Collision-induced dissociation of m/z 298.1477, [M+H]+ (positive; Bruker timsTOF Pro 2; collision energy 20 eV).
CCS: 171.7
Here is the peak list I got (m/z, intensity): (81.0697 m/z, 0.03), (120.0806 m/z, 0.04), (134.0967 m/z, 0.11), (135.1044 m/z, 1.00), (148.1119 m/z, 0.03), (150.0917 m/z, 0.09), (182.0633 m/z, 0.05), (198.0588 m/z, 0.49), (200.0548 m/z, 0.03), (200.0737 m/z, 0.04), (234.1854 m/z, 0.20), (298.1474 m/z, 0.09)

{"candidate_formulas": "C13H17F2N5O (+1.0 ppm), C15H23NO3S (+1.9 ppm), C12H22ClF2N3O (-5.1 ppm), C15H20FNO4 (+9.4 ppm), C12H27NO3S2 (-9.5 ppm); 20 CHNOPSFCl formulas within 10 ppm", "formula": "C15H23NO3S", "groups": "aniline nitrogen, sulfonamide, benzene ring", "smiles": "O=S(=O)(CC1CCCCO1)Nc1c(C)cccc1CC"}
